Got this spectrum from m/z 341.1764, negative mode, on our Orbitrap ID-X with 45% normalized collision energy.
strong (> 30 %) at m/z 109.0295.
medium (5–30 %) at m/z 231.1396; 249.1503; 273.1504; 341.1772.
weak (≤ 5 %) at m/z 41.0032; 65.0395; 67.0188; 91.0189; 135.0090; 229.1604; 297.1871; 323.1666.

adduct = [M-H]-
neutral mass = 342.1831
precursor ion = C21H25O4-
fragments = 249.1503 C15H21O3-; 231.1396 C15H19O2-; 109.0295 C6H5O2-
formula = C21H26O4
rdbe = 9
class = Organooxygen compounds
np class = Polyketides > Aromatic polyketides > Catechols with side chains
groups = ketone, phenol, benzene ring, long alkyl chain
smiles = O=C(CCCCCCCCc1ccc(O)cc1)c1c(O)cccc1O
name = Malabaricone B
